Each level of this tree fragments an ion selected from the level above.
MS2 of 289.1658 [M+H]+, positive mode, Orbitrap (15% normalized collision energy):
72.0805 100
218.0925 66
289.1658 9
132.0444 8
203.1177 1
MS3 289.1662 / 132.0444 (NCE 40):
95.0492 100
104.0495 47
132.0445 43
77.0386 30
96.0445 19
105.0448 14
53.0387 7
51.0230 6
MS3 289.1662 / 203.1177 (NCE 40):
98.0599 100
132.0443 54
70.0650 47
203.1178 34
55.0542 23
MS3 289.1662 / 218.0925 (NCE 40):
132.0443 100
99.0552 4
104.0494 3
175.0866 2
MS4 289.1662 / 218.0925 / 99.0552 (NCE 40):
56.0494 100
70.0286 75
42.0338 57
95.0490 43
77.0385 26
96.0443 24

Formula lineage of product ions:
C15H21N4O2+, minus C7H15N3O gives C8H6NO+
C15H21N4O2+, minus C3H6N2O gives C12H15N2O+
C15H21N4O2+, minus C4H9N gives C11H12N3O2+, minus C7H5NO gives C4H7N2O+
Which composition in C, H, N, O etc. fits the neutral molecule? C15H20N4O2. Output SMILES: N1(Cc2ccccc2NC(=O)N2CCCC2)CCNC1=O.
